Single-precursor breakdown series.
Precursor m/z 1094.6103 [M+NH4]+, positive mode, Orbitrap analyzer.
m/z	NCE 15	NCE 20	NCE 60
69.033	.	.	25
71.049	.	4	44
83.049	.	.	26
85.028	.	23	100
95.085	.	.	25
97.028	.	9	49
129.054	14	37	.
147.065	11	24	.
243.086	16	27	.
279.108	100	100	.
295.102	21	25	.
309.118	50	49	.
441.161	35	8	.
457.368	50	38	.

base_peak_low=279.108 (C11H19O8+); base_peak_high=85.028 (C4H5O2+)
Which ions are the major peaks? 457.368 C30H49O3+; 309.118 C12H21O9+; 295.102 C11H19O9+; 279.108 C11H19O8+; 243.086 C11H15O6+; 147.065 C6H11O4+; 129.054 C6H9O3+; 97.028 C5H5O2+. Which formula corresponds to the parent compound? C53H88O22. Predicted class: Prenol lipids / Triterpenoids. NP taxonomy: Terpenoids > Triterpenoids. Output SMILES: CC1OC(OC2C(OC3COC(OC4CCC5(C)C(CCC6(C)C5CCC57OCC8(CCC(C)(CO)CC85)C(O)CC67C)C4(C)C)C(OC4OC(CO)C(O)C(O)C4O)C3O)OC(CO)C(O)C2O)C(O)C(O)C1O. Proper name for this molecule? ardisicrenoside A.
